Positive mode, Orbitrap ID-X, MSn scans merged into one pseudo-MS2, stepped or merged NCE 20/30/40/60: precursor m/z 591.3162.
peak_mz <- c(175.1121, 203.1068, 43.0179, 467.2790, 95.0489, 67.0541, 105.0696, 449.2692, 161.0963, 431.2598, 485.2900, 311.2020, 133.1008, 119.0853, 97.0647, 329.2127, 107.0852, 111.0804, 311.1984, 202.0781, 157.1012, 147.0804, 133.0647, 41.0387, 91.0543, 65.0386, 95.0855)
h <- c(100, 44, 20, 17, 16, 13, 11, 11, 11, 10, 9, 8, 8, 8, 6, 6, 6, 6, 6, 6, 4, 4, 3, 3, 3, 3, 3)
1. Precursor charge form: [M+H]+
2. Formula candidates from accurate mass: C32H46O10 (-0.3 ppm), C23H48F2N6O5S2 (-1.1 ppm), C33H42N4O6 (-2.6 ppm), C22H40F6N10S (+4.6 ppm), C34H38N8O2 (-4.8 ppm); 191 CHNOPSFCl formulas within 5 ppm
3. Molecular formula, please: C32H46O10
4. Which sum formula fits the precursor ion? C32H47O10+
5. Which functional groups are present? carboxylic acid, ester, ketone, alcohol
6. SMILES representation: CC(=O)OC(C)(C)C=CC(=O)C(C)(O)C1C(O)CC2(C)C3CC=C(C(C)(C)C(=O)O)C(CC(=O)O)C3(C)C(=O)CC12C
